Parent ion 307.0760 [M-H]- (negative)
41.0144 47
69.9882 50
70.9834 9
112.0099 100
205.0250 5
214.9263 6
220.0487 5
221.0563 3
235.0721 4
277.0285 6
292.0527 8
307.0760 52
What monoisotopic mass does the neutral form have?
308.0831
Candidate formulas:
C14H16N2O4S (+0.6 ppm), C10H20F3O3PS (+3.2 ppm), C6H16Cl2F2N8 (-3.3 ppm), C9H17ClN6O2S (+3.4 ppm); 35 CHNOPSFCl formulas within 5 ppm
Identify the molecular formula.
C14H16N2O4S
Peak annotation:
292.0527 C13H12N2O4S-, 277.0285 C12H9N2O4S-, 112.0099 C4H4N2S-
Molecule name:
3,4,5-trimethoxy-N-(4-methyl-1,3-thiazol-2-yl)benzamide
Inferred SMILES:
COc1cc(C(=O)Nc2nc(C)cs2)cc(OC)c1OC
Instrument:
Orbitrap ID-X, MSn scans merged into one pseudo-MS2
CE:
stepped or merged NCE 20/40/45/60
